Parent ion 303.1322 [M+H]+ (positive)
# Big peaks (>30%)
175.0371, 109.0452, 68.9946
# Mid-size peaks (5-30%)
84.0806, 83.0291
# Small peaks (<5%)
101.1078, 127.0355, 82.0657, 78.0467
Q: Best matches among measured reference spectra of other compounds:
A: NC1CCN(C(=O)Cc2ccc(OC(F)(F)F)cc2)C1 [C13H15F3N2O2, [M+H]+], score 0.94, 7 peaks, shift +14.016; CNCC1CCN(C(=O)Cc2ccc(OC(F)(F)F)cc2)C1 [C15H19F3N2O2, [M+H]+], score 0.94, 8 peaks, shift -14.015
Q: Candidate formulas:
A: C14H17F3N2O2 (+2.4 ppm), C8H20ClFN6O3 (-6.7 ppm), C9H24ClN4O3P (-8.4 ppm), C11H21F3N2O2S (-8.8 ppm), C10H24Cl2N4O2 (-9.0 ppm); 38 CHNOPSFCl formulas within 10 ppm
Q: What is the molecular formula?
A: C14H17F3N2O2
Q: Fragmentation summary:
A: 175.0371 C8H6F3O+, 127.0355 C7H5F2+, 101.1078 C5H13N2+, 84.0806 C5H10N+, 68.9946 CF3+
Q: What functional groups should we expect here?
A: amide; primary amine; benzene ring; pyrrolidine; trifluoromethyl
Q: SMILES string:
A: C1CN(C(=O)Cc2ccc(OC(F)(F)F)cc2)CC1CN
Q: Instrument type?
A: Bruker timsTOF Pro 2
Q: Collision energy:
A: 60 eV
Q: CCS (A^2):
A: 165.9
